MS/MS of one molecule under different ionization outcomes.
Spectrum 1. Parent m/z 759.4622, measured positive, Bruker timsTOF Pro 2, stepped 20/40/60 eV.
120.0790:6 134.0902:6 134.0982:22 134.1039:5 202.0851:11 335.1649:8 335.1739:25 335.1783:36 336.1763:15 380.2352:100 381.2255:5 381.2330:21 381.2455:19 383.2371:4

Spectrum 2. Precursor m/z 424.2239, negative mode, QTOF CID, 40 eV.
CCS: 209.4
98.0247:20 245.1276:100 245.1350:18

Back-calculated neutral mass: 379.2275 from 759.4622 as [2M+H]+, 379.2257 from 424.2239 as [M+HCOO]-.
Formula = C23H29N3O2
Fragments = from the [2M+H]+ precursor, 380.2352 C23H30N3O2+, 335.1739 C21H23N2O2+, 202.0851 C12H12NO2+, 134.0982 C9H12N+, 120.0790 C8H10N+
Smiles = c1cccc(C(CNC(=O)C2CC(=O)N(c3cccc(C)c3C)C2)N(C)C)c1
